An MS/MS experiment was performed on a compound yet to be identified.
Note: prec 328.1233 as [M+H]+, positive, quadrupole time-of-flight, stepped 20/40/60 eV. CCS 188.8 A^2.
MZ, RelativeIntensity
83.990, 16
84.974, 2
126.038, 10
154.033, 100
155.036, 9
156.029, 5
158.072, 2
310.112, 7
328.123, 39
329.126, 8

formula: C16H17N5OS
smiles: CC(C)c1nc(C(=O)Nc2cccc(-c3ncn(C)n3)c2)cs1
